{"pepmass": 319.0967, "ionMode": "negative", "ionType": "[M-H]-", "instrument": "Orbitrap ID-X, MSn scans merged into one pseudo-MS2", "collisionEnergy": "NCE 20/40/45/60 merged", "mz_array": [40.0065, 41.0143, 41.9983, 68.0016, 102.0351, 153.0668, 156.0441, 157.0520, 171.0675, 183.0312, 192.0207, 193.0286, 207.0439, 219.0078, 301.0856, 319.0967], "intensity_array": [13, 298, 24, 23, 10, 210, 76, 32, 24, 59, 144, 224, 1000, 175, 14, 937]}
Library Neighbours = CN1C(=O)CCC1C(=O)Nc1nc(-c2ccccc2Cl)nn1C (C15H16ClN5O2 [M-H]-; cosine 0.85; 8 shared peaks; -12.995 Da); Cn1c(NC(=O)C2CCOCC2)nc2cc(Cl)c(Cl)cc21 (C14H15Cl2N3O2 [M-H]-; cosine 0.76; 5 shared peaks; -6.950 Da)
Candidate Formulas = C15H17ClN4O2 (-0.1 ppm), C14H17N4O3P (+0.5 ppm), C9H17F4N4O2P (+4.5 ppm); 36 CHNOPSFCl formulas within 5 ppm
Formula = C15H17ClN4O2
Fragments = 219.0078 C9H4ClN4O-, 207.0439 C9H8ClN4-, 193.0286 C8H6ClN4-, 183.0312 C9H3N4O-, 156.0441 C8H4N4-
Smiles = C(=O)(Nc1nc(-c2ccccc2Cl)nn1C)C1CCOCC1
